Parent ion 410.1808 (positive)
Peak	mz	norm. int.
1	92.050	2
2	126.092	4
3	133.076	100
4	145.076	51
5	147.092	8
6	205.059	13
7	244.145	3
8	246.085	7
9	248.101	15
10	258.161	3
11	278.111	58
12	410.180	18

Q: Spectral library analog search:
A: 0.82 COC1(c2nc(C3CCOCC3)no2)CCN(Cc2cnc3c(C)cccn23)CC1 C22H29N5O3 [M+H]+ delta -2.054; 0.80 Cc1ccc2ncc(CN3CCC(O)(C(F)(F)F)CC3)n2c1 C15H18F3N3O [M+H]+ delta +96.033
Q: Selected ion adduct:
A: [M+H]+
Q: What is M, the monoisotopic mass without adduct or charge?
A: 409.1726
Q: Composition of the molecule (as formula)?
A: C19H22F3N5O2
Q: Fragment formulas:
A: 278.111 C11H15F3N3O2+, 145.076 C9H9N2+, 133.076 C8H9N2+
Q: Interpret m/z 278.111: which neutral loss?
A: C8H8N2
Q: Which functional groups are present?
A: methoxy, tertiary amine, pyridine, piperidine, imidazole, trifluoromethyl
Q: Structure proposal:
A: N1(Cc2cnc3ccc(C)cn23)CCC(OC)(c2nc(CC(F)(F)F)no2)CC1
Q: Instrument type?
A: Bruker timsTOF Pro 2
Q: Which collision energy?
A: 40 eV
Q: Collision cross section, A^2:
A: 198.1
